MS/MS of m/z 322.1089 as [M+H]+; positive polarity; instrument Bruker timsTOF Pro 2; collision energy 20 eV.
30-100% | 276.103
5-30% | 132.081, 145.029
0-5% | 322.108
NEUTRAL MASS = 321.1001
NEUTRAL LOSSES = CH2O2 (formic acid (or H2O + CO)) to 276.103
FORMULA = C19H15NO4
SMILES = O=C(O)C1c2ccccc2CCN1C(=O)c1cc2ccccc2o1
NAME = 2-(1-benzofuran-2-carbonyl)-1,2,3,4-tetrahydroisoquinoline-1-carboxylic acid
